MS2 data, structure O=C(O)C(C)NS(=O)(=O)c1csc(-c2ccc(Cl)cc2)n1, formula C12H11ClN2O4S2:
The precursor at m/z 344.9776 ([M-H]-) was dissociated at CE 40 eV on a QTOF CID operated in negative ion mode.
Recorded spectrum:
64.971:2 77.966:67 193.984:100 272.958:49
Collision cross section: 175.0
